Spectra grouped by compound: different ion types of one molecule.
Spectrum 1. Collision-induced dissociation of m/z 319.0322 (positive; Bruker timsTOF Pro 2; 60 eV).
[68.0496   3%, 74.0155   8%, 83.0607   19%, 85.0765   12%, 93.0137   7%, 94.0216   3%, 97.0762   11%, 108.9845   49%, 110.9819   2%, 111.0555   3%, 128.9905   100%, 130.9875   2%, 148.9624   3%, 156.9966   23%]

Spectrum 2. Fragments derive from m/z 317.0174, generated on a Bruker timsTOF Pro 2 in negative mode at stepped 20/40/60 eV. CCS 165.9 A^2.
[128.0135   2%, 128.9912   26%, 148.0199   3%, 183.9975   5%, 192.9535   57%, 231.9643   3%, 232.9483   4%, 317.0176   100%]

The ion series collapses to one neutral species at 318.0249 from 319.0322 as [M+H]+; 318.0247 from 317.0174 as [M-H]-.
Elemental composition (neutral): C12H12ClFN2O3S. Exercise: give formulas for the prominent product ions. from the [M-H]- precursor, 192.9535 C6H3ClFO2S-, 128.9912 C6H3ClF-. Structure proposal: CCCc1noc(CS(=O)(=O)c2ccc(F)c(Cl)c2)n1. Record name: 5-[(3-chloro-4-fluorobenzenesulfonyl)methyl]-3-propyl-1,2,4-oxadiazole.
